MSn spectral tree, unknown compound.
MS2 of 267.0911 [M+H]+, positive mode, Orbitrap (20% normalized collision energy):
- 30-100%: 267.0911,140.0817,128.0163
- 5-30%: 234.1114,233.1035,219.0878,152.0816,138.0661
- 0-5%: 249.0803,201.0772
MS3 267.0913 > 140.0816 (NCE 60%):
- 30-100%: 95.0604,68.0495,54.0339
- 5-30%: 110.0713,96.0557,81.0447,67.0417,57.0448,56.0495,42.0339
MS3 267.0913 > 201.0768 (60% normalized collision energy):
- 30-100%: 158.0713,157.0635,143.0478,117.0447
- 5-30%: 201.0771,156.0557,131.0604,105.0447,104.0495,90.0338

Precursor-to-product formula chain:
C11H15N4O2S+ -(C5H5NOS)-> C6H10N3O+
MolecularFormula:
C11H14N4O2S
Canonical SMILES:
COc1cc(CN(C)c2nccc(CO)n2)sn1
